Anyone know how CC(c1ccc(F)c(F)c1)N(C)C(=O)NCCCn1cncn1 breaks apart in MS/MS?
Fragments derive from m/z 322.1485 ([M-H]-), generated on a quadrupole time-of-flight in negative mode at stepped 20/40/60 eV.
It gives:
strong (>30%): 113.021 68.026 151.063 322.148
medium (5-30%): 93.014
CCS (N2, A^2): 175.3
